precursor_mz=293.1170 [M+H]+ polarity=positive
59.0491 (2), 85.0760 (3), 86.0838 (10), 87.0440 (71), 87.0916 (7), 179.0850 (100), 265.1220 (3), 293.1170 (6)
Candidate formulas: C7H16F4N6S (+1.4 ppm), C11H20N2O5S (+1.5 ppm), C12H16N6OS (-3.1 ppm), C14H25ClS2 (+3.8 ppm), C13H22Cl2N2O (-4.1 ppm); 19 CHNOPSFCl formulas within 5 ppm. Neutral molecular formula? C11H20N2O5S. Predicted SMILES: CCS(=O)(=O)N1CCN(C(=O)C2COCCO2)CC1. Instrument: Orbitrap ID-X. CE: NCE 30.
